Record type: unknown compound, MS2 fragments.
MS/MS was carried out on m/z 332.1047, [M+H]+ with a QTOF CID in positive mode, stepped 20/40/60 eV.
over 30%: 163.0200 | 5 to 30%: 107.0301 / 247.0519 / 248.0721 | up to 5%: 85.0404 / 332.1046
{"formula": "C16H14FN3O4", "rdbe": "11", "smiles": "c1(F)ccc2oc(C(=O)N3CCOCC3c3nnc(C)o3)cc2c1"}
